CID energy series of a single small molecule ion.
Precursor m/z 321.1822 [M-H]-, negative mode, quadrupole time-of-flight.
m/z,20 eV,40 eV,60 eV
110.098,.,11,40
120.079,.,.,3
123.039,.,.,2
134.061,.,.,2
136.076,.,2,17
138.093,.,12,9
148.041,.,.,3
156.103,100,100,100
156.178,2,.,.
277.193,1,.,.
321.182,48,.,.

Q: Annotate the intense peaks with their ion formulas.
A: 156.103 C8H14NO2-, 138.093 C8H12NO-, 136.076 C8H10NO-, 110.098 C7H12N-
Q: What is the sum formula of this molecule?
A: C17H26N2O4
Q: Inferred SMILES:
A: Cc1noc(C)c1C(C)CC(=O)N1CCCCC1CCC(=O)O
Q: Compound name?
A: 3-{1-[3-(3,5-dimethyl-1,2-oxazol-4-yl)butanoyl]piperidin-2-yl}propanoic acid
